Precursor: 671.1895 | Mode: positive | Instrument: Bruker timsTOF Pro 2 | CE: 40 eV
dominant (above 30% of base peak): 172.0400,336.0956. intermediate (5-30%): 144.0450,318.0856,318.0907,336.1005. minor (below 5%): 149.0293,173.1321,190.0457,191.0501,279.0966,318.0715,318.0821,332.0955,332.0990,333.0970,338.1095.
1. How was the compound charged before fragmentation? [2M+H]+
2. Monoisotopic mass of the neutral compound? 335.0906
3. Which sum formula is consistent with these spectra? C18H13N3O4
4. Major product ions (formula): 318.0856 C18H12N3O3+; 172.0400 C10H6NO2+; 144.0450 C9H6NO+
5. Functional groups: amide; lactam; benzene ring; pyridine
6. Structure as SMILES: O=C1COc2ccc(NC(=O)c3cc4ccccc4c(=O)[nH]3)cc2N1
7. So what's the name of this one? 1-oxo-N-(3-oxo-3,4-dihydro-2H-1,4-benzoxazin-6-yl)-1,2-dihydroisoquinoline-3-carboxamide
